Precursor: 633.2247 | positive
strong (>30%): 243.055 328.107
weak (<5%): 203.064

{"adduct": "[2M+Na]+", "formula": "C15H16FN3O3", "instrument": "Bruker timsTOF Pro 2", "collision_energy": "20/40/60 eV combined", "ccs": "236.2"}
